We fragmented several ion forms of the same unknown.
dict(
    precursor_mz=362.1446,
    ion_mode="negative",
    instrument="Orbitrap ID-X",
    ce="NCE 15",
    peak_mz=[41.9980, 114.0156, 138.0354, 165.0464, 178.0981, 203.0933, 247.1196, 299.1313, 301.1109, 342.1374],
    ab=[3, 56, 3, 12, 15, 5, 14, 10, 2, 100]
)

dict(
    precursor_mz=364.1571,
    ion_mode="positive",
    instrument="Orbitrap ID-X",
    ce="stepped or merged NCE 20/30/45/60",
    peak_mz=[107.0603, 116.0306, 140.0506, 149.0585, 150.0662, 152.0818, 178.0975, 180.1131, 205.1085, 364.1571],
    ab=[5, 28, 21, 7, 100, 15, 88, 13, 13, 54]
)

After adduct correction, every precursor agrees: 363.1519 from 362.1446 as [M-H]-, 363.1498 from 364.1571 as [M+H]+.
1. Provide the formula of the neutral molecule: C17H19F2N5O2
2. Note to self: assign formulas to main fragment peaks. from the [M+H]+ precursor, 180.1131 C9H14N3O+, 178.0975 C9H12N3O+, 152.0818 C7H10N3O+, 150.0662 C7H8N3O+, 116.0306 C5H4F2N+
3. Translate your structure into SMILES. CCn1nc2c(cc1=O)CN(C(=O)NC(C)c1c(F)cncc1F)CC2
